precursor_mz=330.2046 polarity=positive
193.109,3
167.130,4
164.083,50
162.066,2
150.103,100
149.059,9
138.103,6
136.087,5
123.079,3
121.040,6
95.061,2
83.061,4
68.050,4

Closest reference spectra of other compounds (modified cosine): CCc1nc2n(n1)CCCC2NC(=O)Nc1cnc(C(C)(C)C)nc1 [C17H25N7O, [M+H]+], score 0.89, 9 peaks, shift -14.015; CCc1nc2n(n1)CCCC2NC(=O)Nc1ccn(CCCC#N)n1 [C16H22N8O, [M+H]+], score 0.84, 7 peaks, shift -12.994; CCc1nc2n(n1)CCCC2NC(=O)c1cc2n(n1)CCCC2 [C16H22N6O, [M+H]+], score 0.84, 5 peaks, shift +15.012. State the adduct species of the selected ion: [M+H]+. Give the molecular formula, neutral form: C16H23N7O. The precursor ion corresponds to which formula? C16H24N7O+. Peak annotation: 167.130 C8H15N4+, 164.083 C8H10N3O+, 150.103 C8H12N3+, 138.103 C7H12N3+, 136.087 C7H10N3+, 121.040 C6H5N2O+, 83.061 C4H7N2+, 68.050 C4H6N+. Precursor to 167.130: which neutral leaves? C8H9N3O. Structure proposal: CCc1nc2n(n1)CCCC2NC(=O)Nc1ccc(N(C)C)nc1. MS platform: Bruker timsTOF Pro 2. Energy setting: 40 eV. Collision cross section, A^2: 184.6.
